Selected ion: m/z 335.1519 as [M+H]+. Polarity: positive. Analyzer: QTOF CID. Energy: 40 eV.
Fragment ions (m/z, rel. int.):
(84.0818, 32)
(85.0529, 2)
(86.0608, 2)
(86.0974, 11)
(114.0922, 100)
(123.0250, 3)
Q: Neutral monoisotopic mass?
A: 334.1441
Q: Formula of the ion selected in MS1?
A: C16H20FN4O3+
Q: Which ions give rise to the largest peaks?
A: 114.0922 C6H12NO+, 86.0974 C5H12N+, 84.0818 C5H10N+
Q: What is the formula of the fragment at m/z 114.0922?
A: C6H12NO+
Q: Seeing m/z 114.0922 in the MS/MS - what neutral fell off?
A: C10H8FN3O2
Q: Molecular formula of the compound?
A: C16H19FN4O3
Q: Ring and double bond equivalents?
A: 9
Q: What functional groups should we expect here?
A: amide; tertiary amine; benzene ring; morpholine; aryl fluoride
Q: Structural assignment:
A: CCN1CCOC(C(=O)NCc2noc(-c3ccccc3F)n2)C1
